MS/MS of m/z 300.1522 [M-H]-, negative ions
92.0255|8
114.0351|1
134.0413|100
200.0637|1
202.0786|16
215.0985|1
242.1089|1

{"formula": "C17H20FN3O", "fragments": "202.0786 C11H9FN3-, 92.0255 C4H2N3-", "smiles": "C1(CO)CCCC1Nc1ccnc(Cc2ccc(F)cc2)n1", "instrument": "Bruker timsTOF Pro 2", "collision_energy": "60 eV", "ccs": "175.1"}
